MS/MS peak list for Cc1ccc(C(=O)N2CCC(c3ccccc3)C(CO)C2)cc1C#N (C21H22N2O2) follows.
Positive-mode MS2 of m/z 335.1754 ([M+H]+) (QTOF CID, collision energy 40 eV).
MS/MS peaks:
strong (>30%): 144.0452 [C9H6NO+]
medium (5-30%): 116.0507 [C8H6N+] 89.0395 [C7H5+]
Collision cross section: 185.9
